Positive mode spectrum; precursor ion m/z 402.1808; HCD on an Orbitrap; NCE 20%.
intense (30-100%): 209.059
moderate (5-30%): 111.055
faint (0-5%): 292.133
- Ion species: [M+H]+
- Formulas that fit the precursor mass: C24H23N3O3 (-1.0 ppm), C10H25F5N7O2P (+1.9 ppm), C18H28ClF4NO2 (-2.4 ppm); 52 CHNOPSFCl formulas within 5 ppm
- Give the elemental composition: C24H23N3O3
- Fragment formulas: 209.059 C14H9O2+, 111.055 C5H7N2O+
- Top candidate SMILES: Cc1nccc(OC2CCN(C(=O)c3ccccc3C(=O)c3ccccc3)CC2)n1
